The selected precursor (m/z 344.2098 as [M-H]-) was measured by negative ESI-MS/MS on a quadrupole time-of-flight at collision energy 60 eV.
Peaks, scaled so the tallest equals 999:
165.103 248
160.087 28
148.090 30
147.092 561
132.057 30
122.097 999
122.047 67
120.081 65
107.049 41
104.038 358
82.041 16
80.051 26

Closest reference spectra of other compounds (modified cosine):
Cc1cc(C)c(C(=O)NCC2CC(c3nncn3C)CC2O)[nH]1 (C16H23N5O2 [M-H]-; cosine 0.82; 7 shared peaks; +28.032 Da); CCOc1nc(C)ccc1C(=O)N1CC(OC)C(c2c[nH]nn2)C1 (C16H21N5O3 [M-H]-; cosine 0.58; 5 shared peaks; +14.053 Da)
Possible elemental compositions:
C9H29FN9O2P (+1.4 ppm), C18H27N5O2 (+1.7 ppm), C13H28ClN9 (+4.2 ppm), C15H31N5O2S (-8.0 ppm); 19 CHNOPSFCl formulas within 10 ppm
Deduce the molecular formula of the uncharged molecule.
C18H27N5O2
Functional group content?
amide, alcohol
Candidate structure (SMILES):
CC(C)Cc1c[nH]c(C(=O)NCC2CC(c3nncn3C)CC2O)c1
